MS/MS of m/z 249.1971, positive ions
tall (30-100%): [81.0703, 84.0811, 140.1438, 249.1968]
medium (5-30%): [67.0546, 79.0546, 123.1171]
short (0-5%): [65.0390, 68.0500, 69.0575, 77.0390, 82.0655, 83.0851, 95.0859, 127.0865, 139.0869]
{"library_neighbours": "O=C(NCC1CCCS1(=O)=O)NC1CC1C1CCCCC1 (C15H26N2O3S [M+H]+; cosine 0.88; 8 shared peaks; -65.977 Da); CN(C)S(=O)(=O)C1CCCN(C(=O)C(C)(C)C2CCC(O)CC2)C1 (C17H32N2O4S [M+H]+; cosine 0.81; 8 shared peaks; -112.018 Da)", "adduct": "[M+H-H2O]+", "formula": "C15H26N2O2", "smiles": "C1CCC(C2CC2NC(=O)NCC(O)C2CC2)CC1", "instrument": "Bruker timsTOF Pro 2", "collision_energy": "20/40/60 eV combined", "ccs": "165.1"}
